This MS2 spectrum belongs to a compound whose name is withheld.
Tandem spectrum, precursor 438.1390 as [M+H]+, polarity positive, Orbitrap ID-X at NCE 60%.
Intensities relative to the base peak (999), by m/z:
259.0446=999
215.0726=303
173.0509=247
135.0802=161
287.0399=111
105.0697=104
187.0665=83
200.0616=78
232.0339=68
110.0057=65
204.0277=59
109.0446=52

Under [M+H]+, neutral M equals 438.1390 - 1.0073 = 437.1317 Da.
Tolerance 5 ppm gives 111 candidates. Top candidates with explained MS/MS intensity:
C22H20FN5O2S -1.0 ppm, 100%
C13H22F2N9O2PS -1.3 ppm, 100%
C19H18F3N5O4 +1.5 ppm, 97%
Rather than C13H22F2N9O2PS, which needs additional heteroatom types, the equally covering C22H20FN5O2S is selected (-1.0 ppm, RDBE 15).
Annotated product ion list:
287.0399 C13H8FN4OS+, loss of C9H13NO
259.0446 C12H8FN4S+, loss of C10H13NO2
215.0726 C11H8FN4+, loss of C11H13NO2S
135.0802 C9H11O+, loss of C13H10FN5OS
105.0697 C8H9+, loss of C14H12FN5O2S
The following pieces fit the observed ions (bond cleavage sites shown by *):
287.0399 *C(=O)CSc1nnc2ccc(-c3ccc(F)cc3)nn12
259.0446 *CSc1nnc2ccc(-c3ccc(F)cc3)nn12
215.0726 *c1nnc2ccc(-c3ccc(F)cc3)nn12
135.0802 *CCc1ccccc1OC
Final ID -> COc1ccccc1CCNC(=O)CSc1nnc2ccc(-c3ccc(F)cc3)nn12 | C22H20FN5O2S
